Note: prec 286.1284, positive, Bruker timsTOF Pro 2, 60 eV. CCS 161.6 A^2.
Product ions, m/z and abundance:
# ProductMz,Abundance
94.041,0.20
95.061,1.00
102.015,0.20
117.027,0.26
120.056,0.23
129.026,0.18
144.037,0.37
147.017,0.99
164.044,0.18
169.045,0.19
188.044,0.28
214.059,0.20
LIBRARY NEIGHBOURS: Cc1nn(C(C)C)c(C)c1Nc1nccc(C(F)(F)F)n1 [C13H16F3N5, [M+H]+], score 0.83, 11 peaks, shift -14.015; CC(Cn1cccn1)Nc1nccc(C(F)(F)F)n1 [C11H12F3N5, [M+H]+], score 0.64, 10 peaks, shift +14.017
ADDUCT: [M+H]+
NEUTRAL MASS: 285.1201
FORMULA: C12H14F3N5
FRAGMENTS: 164.044 C5H5F3N3+, 147.017 C5H2F3N2+, 144.037 C5H4F2N3+, 129.026 C5H3F2N2+, 120.056 C6H6N3+, 95.061 C5H7N2+, 94.041 C4H4N3+
SMILES: CCn1nc(C)c(Nc2nccc(C(F)(F)F)n2)c1C
